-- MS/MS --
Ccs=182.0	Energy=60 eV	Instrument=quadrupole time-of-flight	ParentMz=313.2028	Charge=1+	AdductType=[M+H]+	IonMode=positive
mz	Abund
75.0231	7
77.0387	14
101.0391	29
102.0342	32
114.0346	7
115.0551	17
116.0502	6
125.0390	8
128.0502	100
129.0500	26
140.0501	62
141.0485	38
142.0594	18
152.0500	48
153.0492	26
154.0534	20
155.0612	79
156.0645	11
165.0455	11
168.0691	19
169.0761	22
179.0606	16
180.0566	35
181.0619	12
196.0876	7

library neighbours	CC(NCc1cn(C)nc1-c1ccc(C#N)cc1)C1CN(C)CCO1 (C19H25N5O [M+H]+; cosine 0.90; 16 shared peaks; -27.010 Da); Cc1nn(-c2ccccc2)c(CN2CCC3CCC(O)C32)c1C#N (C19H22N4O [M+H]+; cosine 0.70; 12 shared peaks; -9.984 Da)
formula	C18H24N4O
fragments	155.0612 C10H7N2+, 152.0500 C11H6N+, 140.0501 C10H6N+
diagnostic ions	77.0387 = phenyl
smiles	Cn1cc(CNCC(O)C(C)(C)C)c(-c2ccc(C#N)cc2)n1
